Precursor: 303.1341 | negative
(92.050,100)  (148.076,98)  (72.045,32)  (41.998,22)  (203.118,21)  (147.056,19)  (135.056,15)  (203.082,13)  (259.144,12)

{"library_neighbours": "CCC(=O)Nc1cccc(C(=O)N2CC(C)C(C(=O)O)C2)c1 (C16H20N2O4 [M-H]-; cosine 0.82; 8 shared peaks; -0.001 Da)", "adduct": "[M-H]-", "candidate_formulas": "C10H21N6O3P (+0.3 ppm), C9H17FN8O3 (+2.0 ppm), C14H22F2N2OS (-2.3 ppm), C16H20N2O4 (-3.1 ppm), C16H26ClFS (-4.6 ppm); 15 CHNOPSFCl formulas within 5 ppm", "formula": "C16H20N2O4", "fragments": "148.076 C9H10NO-; 92.050 C6H6N-; 72.045 C3H6NO-", "diagnostic_ions": "41.998 = cyanate", "smiles": "O=C(c1cccc(NC(=O)CC)c1)N1CCCC(C(=O)O)C1", "name": "1-[3-(propionylamino)benzoyl]piperidine-3-carboxylic acid", "instrument": "Orbitrap ID-X", "collision_energy": "60% (normalized)"}
